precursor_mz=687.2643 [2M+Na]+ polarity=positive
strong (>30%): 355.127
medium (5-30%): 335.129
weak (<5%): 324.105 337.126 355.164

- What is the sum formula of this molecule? C17H20N2O5
- Main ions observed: 355.127 C17H20N2NaO5+
- Which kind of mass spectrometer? Bruker timsTOF Pro 2
- CE: 60 eV
- Collision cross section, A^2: 248.3
